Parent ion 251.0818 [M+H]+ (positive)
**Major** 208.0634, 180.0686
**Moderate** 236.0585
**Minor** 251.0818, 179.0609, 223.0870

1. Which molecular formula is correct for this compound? C15H10N2O2
2. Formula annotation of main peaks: 236.0585 C14H8N2O2+; 208.0634 C13H8N2O+
3. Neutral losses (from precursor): CH3 (a methyl radical) to 236.0585
4. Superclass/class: Alkaloids and derivatives > Indolonaphthyridine alkaloids
5. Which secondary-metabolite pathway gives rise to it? Alkaloids; Tryptophan alkaloids; Carboline alkaloids
6. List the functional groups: methoxy, benzene ring, pyridine, indole
7. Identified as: 9-Methoxycanthin-6-one
8. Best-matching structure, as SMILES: COc1ccc2c3ccnc4ccc(=O)n(c2c1)c43
9. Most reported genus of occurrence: Eurycoma
10. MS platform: Orbitrap ID-X
11. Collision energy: 60% (normalized)
